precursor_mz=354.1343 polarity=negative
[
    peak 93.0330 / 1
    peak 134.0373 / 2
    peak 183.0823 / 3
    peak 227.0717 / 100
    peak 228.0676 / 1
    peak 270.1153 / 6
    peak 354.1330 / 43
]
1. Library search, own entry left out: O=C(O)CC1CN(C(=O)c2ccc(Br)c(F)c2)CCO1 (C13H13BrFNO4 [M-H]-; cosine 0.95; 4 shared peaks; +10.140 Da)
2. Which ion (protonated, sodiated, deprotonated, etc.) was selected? [M-H]-
3. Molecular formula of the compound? C20H21NO5
4. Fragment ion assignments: 270.1153 C16H16NO3-; 227.0717 C14H11O3-; 183.0823 C13H11O-
5. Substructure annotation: carboxylic acid; amide; benzene ring; morpholine
6. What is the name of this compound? 2-{4-[4-(phenoxymethyl)benzoyl]morpholin-2-yl}acetic acid
7. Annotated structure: O=C(O)CC1CN(C(=O)c2ccc(COc3ccccc3)cc2)CCO1
8. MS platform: Bruker timsTOF Pro 2
9. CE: 20 eV
10. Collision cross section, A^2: 194.3
